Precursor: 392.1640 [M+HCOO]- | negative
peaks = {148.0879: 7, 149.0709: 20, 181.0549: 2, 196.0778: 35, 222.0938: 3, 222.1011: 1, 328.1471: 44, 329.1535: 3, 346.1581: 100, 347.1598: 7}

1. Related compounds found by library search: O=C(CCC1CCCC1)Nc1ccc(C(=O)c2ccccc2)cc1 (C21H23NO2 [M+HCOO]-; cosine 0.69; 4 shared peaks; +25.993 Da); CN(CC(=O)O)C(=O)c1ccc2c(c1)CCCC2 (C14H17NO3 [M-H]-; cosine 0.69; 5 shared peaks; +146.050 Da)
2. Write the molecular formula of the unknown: C18H22FN3O3
3. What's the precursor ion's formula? C19H23FN3O5-
4. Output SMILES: COc1ccc(CCC(=O)NC2CC(O)C2n2cc(C)cn2)cc1F
5. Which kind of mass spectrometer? Bruker timsTOF Pro 2
6. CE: 20 eV
7. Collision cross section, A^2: 189.8
